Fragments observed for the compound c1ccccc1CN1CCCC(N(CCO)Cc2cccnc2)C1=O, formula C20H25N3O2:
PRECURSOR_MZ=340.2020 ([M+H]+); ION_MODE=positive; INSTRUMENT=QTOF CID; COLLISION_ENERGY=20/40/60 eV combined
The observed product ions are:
strong (>30%): 91.055 [C7H7+] 92.050 [C6H6N+] 160.113 [C11H14N+] 340.203 [C20H26N3O2+]
medium (5-30%): 94.065 [C6H8N+] 205.134 [C12H17N2O+] 247.145 [C14H19N2O2+]
weak (<5%): 65.039 [C5H5+] 84.081 [C5H10N+] 112.076 [C6H10NO+] 114.092 [C6H12NO+] 182.097 201.139 [C13H17N2+] 231.150 [C14H19N2O+]
Collision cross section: 182.1
